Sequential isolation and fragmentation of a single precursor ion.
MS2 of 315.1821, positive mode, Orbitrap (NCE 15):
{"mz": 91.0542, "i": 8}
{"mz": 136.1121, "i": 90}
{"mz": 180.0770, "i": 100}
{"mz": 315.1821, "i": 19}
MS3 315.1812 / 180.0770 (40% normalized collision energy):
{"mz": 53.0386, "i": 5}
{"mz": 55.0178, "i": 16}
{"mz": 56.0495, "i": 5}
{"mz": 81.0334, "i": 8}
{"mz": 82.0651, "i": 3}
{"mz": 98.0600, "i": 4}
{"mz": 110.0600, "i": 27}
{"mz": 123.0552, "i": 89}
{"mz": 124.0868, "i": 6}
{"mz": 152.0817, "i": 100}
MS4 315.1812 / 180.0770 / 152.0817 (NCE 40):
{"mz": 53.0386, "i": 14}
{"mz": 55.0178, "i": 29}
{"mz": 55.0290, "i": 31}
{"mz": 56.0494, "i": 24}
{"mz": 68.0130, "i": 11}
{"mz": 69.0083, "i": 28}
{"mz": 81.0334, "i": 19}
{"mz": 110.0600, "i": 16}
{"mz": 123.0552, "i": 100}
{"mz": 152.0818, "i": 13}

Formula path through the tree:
C17H23N4O2+, minus C9H13N gives C8H10N3O2+, minus CO gives C7H10N3O+
ADDUCT: [M+H]+
FORMULA: C17H22N4O2
SMILES: CCc1cc(=O)n(CC(=O)N(CC)Cc2ccccc2)c(N)n1
